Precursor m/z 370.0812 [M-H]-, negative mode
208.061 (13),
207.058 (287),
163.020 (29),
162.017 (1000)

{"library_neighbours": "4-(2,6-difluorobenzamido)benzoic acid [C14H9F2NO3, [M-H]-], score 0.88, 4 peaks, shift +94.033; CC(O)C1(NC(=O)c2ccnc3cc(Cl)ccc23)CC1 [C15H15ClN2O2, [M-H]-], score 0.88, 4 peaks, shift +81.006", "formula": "C16H13F4N3O3", "smiles": "O=C(c1cc(F)cnc1O)N1CCC(Oc2ccc(C(F)(F)F)cn2)C1", "instrument": "Bruker timsTOF Pro 2", "collision_energy": "20 eV", "ccs": "259.1"}
